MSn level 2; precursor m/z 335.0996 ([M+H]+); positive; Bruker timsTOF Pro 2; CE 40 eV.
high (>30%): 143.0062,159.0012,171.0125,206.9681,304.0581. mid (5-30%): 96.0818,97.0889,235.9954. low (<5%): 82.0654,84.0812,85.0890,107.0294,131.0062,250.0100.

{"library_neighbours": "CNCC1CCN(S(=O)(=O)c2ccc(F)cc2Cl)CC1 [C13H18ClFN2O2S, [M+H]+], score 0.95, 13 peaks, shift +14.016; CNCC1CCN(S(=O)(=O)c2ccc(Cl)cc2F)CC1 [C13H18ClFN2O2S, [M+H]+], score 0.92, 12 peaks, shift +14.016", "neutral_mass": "334.0918", "candidate_formulas": "C8H20Cl2N6O4 (0.0 ppm), C14H17ClF6 (+0.1 ppm), C15H18N4OS2 (+0.4 ppm), C14H20ClFN2O2S (+1.6 ppm), C18H17F2O2P (-3.3 ppm); 89 CHNOPSFCl formulas within 10 ppm", "formula": "C14H20ClFN2O2S", "fragments": "304.0581 C13H16ClFNO2S+; 206.9681 C7H5ClFO2S+; 143.0062 C7H5ClF+", "smiles": "O=S(=O)(c1cc(C)c(F)cc1Cl)N1CCC(CNC)CC1"}
